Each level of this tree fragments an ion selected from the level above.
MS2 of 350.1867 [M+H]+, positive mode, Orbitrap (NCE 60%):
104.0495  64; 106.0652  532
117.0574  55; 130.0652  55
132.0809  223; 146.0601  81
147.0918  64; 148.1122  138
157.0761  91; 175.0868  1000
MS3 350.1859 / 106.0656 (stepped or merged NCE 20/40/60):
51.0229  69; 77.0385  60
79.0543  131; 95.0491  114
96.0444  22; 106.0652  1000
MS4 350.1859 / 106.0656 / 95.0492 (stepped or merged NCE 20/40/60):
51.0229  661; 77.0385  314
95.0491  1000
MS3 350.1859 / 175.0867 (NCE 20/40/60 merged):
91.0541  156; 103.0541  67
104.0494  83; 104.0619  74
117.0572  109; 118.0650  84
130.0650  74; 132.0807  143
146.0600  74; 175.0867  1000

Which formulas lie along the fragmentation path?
C21H24N3O2+, minus C14H16N2O2 gives C7H8N+
C21H24N3O2+, minus C11H13NO gives C10H11N2O+
formula: C21H23N3O2
smiles: c1cccc2c1CCC(C)N2C(=O)CNc1ccc2c(c1)C(=O)NCC2
